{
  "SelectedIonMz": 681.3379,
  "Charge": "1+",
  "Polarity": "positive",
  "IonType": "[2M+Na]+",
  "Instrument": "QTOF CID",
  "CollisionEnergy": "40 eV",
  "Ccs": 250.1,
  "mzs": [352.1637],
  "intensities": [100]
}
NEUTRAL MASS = 329.1739
FORMULA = C18H23N3O3
